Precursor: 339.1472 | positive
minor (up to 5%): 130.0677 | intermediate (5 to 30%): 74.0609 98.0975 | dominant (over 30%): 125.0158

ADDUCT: [M+H]+
FORMULA: C17H23ClN2O3
FRAGMENTS: 125.0158 C7H6Cl+, 98.0975 C6H12N+, 74.0609 C3H8NO+
GROUPS: carboxylic acid; amide; tertiary amine; benzene ring; aryl chloride
SMILES: CN(CC(=O)O)C1CCCN(C(=O)Cc2ccc(Cl)cc2)CC1
INSTRUMENT: Bruker timsTOF Pro 2
COLLISION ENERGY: 60 eV
CCS: 172.1
